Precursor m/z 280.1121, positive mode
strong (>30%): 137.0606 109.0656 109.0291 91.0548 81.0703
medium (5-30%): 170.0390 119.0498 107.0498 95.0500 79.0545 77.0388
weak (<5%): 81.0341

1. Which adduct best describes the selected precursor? [M+H]+
2. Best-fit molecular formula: C13H17N3O2S
3. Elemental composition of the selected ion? C13H18N3O2S+
4. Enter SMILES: CC(C)c1nnc(NC(=O)c2occc2C(C)C)s1
5. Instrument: Bruker timsTOF Pro 2
6. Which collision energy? 40 eV
7. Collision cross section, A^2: 167.2
